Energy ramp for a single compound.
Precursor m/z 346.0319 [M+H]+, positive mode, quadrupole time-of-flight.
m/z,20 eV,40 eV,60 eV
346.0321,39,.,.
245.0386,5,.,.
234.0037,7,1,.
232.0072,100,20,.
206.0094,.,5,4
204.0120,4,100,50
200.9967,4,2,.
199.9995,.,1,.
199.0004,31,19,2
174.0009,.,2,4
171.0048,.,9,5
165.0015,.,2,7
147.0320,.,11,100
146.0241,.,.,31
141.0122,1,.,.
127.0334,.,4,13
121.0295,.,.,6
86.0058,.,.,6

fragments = 232.0072 C11H6NO3S+, 204.0120 C10H6NO2S+
formula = C15H11N3O3S2
name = 2-(1,3-dioxaindan-5-yl)-N-methyl-N-(1,3-thiazol-2-yl)-1,3-thiazole-5-carboxamide
smiles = CN(C(=O)c1cnc(-c2ccc3c(c2)OCO3)s1)c1nccs1
